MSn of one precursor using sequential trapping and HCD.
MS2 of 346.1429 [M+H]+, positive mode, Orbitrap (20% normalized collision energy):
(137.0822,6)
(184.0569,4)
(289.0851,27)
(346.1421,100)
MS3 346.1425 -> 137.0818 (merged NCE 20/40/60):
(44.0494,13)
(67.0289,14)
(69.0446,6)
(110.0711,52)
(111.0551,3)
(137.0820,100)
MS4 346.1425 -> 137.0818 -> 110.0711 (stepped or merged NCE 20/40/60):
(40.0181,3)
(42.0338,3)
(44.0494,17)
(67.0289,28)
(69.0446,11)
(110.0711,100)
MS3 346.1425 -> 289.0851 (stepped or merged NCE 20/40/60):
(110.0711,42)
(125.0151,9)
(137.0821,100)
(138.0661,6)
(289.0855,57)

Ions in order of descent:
C22H20NO3+ -(C3H7N)-> C19H13O3+
1. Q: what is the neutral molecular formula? C22H19NO3
2. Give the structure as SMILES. CCOc1ccccc1NC(=O)c1ccccc1C(=O)c1ccccc1
